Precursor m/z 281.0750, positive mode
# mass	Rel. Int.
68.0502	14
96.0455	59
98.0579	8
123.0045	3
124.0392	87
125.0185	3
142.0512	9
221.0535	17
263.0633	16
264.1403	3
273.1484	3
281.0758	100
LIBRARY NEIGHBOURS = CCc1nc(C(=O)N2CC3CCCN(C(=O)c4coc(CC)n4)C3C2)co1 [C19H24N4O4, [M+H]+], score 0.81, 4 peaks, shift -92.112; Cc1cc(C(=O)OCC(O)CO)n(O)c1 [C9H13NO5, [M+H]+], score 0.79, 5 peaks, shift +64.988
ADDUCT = [M+H]+
NEUTRAL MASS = 280.0671
CANDIDATE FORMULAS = C10H11F3N2O4 (+2.3 ppm), C8H16N4O3S2 (+4.8 ppm), C10H15Cl2FN4 (+6.9 ppm), C11H18FO3PS (-7.5 ppm), C9H14F5O2P (+9.2 ppm); 44 CHNOPSFCl formulas within 10 ppm
FORMULA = C10H11F3N2O4
PRECURSOR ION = C10H12F3N2O4+
SMILES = C(CC(=O)O)(NC(=O)c1oc(C)nc1C)C(F)(F)F
INSTRUMENT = Bruker timsTOF Pro 2
COLLISION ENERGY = 20/40/60 eV combined
